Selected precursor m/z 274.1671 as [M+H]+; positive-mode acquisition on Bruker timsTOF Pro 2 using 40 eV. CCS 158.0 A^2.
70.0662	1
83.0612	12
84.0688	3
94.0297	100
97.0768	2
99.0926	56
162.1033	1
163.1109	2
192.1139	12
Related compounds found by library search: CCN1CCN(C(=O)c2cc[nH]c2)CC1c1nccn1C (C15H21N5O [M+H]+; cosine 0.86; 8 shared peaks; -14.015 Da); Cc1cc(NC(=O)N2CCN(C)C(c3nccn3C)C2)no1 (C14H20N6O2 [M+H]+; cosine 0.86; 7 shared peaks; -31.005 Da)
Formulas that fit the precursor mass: C14H19N5O (+3.2 ppm), C14H27NS2 (+4.9 ppm), C8H21F2N5O3 (-5.2 ppm), C9H19F4N5 (+7.9 ppm), C13H23NO5 (+8.1 ppm); 10 CHNOPSFCl formulas within 10 ppm
Write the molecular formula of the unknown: C14H19N5O
Proposed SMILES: CN1CCN(C(=O)c2cc[nH]c2)CC1c1nccn1C
